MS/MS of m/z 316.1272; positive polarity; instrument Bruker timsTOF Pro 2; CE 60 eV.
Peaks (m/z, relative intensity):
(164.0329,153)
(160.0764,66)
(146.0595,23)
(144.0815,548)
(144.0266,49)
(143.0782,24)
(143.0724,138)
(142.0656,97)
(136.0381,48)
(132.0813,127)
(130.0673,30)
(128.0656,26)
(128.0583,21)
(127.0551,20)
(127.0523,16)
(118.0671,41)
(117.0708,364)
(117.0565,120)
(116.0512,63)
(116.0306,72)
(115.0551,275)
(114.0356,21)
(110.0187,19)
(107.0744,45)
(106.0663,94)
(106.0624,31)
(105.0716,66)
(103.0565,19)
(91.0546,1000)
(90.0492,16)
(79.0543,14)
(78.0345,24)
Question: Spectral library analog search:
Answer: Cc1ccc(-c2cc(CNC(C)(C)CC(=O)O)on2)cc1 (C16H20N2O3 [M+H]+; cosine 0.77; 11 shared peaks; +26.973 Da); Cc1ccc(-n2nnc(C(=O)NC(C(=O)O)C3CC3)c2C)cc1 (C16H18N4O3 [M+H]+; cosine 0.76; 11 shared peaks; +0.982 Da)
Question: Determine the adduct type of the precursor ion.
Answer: [M+H]+
Question: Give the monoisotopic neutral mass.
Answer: 315.1195
Question: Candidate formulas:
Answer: C14H16F3N3O2 (+1.5 ppm), C11H17F4N3O3 (-2.2 ppm), C11H25NO5S2 (+8.0 ppm), C9H17N9O2S (-8.5 ppm), C9H23ClN5O3P (-8.8 ppm); 44 CHNOPSFCl formulas within 10 ppm
Question: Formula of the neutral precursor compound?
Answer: C14H16F3N3O2
Question: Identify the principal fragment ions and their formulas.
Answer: 164.0329 C6H5F3NO+; 143.0724 C10H9N+; 91.0546 C7H7+
Question: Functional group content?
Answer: amide; lactam; aniline nitrogen; benzene ring; trifluoromethyl
Question: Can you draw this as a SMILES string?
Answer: Cc1cccc(NC2CCN(CC(F)(F)F)C2=O)c1C(N)=O
Question: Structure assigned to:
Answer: 2-methyl-6-{[2-oxo-1-(2,2,2-trifluoroethyl)pyrrolidin-3-yl]amino}benzamide
